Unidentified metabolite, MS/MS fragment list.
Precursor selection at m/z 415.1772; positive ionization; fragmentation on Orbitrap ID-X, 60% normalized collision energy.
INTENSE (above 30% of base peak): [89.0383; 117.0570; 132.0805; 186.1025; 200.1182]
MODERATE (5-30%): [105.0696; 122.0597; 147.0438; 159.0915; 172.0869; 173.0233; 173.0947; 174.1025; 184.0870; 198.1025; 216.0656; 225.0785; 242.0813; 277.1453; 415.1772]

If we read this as [M+H]+, the neutral should be 415.1772 - 1.0073 = 414.1699 Da.
Against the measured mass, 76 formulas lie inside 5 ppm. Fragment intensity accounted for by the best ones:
C17H28ClN6O2P -0.2 ppm, 100%
C21H23FN4O4 -1.0 ppm, 100%
C16H24ClFN8O2 +1.1 ppm, 100%
C24H22N4O3 +1.8 ppm, 100%
Parsimony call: C24H22N4O3 (+1.8 ppm, RDBE 16) beats C21H23FN4O4, which covers the fragments equally but needs more heteroatom kinds.
With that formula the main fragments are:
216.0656 C12H10NO3+, loss of C12H13N3
200.1182 C12H14N3+, loss of C12H9NO3
198.1025 C12H12N3+, loss of C12H11NO3
186.1025 C11H12N3+, loss of C13H11NO3
174.1025 C10H12N3+, loss of C14H11NO3
173.0947 C10H11N3+, loss of C14H12NO3
89.0383 C7H5+, loss of C17H18N4O3
Fragment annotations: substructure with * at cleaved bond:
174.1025 *N(*)c1nccn1-c1ccc(C)cc1
173.0947 *N(*)c1nccn1-c1ccc(C)cc1
89.0383 *c1ccc(C)cc1
Structure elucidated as Cc1ccc(-n2ccnc2N2CCN(C(=O)c3cc(=O)c4ccccc4o3)CC2)cc1; its formula is C24H22N4O3.
